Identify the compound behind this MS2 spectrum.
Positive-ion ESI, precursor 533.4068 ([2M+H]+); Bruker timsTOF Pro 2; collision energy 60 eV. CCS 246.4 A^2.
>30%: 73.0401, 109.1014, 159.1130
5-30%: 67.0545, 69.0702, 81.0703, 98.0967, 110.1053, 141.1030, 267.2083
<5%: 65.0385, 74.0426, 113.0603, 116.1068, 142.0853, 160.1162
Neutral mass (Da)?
266.1994
Molecular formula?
C15H26N2O2
Structure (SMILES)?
CC(C)(O)C1CN(C(=O)NC2CCCC3(CC3)C2)C1
